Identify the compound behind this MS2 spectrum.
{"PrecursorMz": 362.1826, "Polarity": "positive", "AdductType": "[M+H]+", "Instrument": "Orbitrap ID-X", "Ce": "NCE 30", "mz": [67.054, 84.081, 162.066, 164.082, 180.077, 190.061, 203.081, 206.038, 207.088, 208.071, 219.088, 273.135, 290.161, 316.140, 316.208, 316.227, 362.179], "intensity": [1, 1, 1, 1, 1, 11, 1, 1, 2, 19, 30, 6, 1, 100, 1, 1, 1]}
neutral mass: 361.1750
fragments: 316.140 C15H18N5O3+, 219.088 C10H11N4O2+, 190.061 C9H8N3O2+
neutral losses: C2H6O (ethanol) to 316.140
formula: C17H23N5O4
groups: amide; carbamate; pyridine; piperidine; pyrazole
smiles: CCOC(=O)NC1CCN(C(=O)c2cc(C)nc3c2c(=O)[nH]n3C)CC1
